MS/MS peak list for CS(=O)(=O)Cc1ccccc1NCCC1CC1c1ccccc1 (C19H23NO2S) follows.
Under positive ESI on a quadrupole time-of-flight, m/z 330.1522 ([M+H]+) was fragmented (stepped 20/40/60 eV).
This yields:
strong (>30%): 91.055 117.069 118.066 250.160
medium (5-30%): 115.055 120.082 128.063 143.085 144.083 158.097 198.059 330.153
